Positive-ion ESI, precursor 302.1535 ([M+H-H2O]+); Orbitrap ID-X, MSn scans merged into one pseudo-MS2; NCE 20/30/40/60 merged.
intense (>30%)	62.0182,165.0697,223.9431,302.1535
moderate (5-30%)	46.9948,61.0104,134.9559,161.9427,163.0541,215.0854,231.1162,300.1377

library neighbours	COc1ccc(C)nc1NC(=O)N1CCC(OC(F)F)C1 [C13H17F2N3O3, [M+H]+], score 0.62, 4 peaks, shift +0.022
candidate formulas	C21H21NO2 (-1.4 ppm), C10H23F2N3O6 (+4.1 ppm), C16H24F3NS (-4.3 ppm); 16 CHNOPSFCl formulas within 5 ppm
formula	C21H21NO2
smiles	c12ccccc1-c1ccccc1C2(O)CC#CCN1CCOCC1
